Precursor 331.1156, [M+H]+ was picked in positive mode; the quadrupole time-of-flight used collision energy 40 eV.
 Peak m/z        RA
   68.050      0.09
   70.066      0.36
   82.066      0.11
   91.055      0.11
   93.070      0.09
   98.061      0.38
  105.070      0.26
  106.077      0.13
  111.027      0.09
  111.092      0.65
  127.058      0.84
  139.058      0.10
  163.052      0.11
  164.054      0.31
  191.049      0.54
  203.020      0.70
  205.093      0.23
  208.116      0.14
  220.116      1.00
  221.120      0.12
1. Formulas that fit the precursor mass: C11H23O9P (+1.1 ppm), C13H22Cl2F2N2O (+1.8 ppm), C14H22N2O3S2 (+3.5 ppm), C10H18F3N4O3P (+4.4 ppm), C19H16F2O3 (+4.8 ppm); 71 CHNOPSFCl formulas within 10 ppm
2. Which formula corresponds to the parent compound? C14H22N2O3S2
3. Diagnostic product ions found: 70.066 = pyrrolinium (proline/pyrrolidine immonium)
4. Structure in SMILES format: O=S(=O)(c1ccc(C(C)(C)C)s1)N1CCC(C(=O)NC)C1
